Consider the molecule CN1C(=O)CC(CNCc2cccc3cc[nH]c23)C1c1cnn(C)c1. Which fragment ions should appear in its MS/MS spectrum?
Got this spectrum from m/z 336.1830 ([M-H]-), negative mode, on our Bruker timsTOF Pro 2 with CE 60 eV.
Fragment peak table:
strong (>30%): 116.051 [C8H6N-] 129.059 [C9H7N-]
medium (5-30%): 141.045 145.078 [C9H9N2-]
weak (<5%): 117.045 [C7H5N2-]
Ion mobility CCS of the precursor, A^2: 178.3
